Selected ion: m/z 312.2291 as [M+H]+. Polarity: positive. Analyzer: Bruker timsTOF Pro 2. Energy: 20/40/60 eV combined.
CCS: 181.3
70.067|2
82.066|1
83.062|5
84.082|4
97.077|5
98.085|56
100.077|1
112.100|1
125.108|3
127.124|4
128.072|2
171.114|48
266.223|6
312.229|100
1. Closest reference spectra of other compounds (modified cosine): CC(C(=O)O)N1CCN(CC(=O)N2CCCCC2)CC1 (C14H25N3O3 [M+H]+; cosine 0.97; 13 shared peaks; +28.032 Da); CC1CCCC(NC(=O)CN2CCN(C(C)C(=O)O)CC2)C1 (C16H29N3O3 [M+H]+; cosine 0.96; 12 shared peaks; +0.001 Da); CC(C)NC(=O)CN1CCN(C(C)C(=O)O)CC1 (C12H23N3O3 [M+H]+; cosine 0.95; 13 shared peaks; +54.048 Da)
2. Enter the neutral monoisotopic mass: 311.2209
3. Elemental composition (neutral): C16H29N3O3
4. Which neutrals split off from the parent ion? CH2O2 (formic acid (or H2O + CO)) to 266.223
5. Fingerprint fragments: 84.082 = tetrahydropyridinium (piperidine type)
6. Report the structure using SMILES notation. CC1CC(C)CN(C(=O)CN2CCN(C(C)C(=O)O)CC2)C1
